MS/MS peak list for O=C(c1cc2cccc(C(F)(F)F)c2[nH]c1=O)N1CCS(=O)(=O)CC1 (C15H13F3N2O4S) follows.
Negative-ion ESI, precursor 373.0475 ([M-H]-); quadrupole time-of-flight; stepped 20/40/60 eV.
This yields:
above 30% of base peak:
212.0332, 281.0550, 373.0483
5-30%:
172.0202, 192.0268, 255.0399
below 5%:
90.9858, 184.0376
